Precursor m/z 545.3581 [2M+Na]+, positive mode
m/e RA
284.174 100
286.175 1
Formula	C15H23N3O
Fragments	284.174 C15H23N3NaO+
Instrument	Bruker timsTOF Pro 2
Collision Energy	40 eV
Ccs	246.5
